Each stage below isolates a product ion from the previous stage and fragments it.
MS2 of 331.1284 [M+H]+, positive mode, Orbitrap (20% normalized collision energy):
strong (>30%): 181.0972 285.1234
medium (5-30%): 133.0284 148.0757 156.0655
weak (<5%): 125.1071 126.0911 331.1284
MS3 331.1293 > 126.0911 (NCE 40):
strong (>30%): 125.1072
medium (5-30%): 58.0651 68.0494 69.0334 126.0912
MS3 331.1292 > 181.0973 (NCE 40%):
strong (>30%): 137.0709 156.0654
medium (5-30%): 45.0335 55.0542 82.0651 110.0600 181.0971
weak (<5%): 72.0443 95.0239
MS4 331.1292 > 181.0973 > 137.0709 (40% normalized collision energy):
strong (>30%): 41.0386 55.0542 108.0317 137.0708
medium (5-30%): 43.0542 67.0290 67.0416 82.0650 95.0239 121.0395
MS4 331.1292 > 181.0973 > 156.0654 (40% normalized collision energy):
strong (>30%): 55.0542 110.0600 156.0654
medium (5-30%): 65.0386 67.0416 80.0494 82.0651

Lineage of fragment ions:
C17H19N2O5+ -(C8H6O3)-> C9H13N2O2+ -(C2H4O)-> C7H9N2O+
- Which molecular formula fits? C17H18N2O5
- Which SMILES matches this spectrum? CCCc1nc(C(=O)N2CCOc3ccccc3C2C(=O)O)co1
